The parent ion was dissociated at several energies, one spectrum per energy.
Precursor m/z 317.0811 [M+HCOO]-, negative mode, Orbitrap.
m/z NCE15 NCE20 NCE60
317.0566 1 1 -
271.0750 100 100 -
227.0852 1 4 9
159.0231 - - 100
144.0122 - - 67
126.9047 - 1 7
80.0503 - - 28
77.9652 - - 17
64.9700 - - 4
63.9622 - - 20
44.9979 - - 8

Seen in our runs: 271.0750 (C11H15N2O4S-) tops the low-energy scan, 159.0231 (C5H7N2O2S-) tops the high-energy scan.
1. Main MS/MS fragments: 271.0750 C11H15N2O4S-, 159.0231 C5H7N2O2S-, 144.0122 C5H6NO2S-, 80.0503 C5H6N-, 77.9652 NO2S-, 63.9622 O2S-
2. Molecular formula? C11H16N2O4S
3. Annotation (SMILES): c1cc(S(=O)(=O)N2CCC(C(=O)O)CC2)cn1C
4. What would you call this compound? 1-[(1-methyl-1H-pyrrol-3-yl)sulfonyl]piperidine-4-carboxylic acid
